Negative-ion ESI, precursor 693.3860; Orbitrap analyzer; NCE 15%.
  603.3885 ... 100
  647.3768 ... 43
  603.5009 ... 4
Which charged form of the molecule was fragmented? [M+HCOO]-. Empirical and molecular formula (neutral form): C36H56O10. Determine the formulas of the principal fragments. 603.3885 C35H55O8-. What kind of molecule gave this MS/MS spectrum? Lipids and lipid-like molecules > Prenol lipids > Terpene glycosides. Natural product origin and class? Terpenoids > Triterpenoids > Ursane and Taraxastane triterpenoids. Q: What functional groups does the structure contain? carboxylic acid; alcohol; glycoside. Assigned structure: CC1CCC2(C(=O)O)CCC3(C(=O)O)C(=CCC4C5(C)CCC(OC6OC(CO)C(O)C(O)C6O)C(C)(C)C5CCC43C)C2C1C. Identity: Quinovic acid 3-O-beta-D-glucoside. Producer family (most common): Rubiaceae.
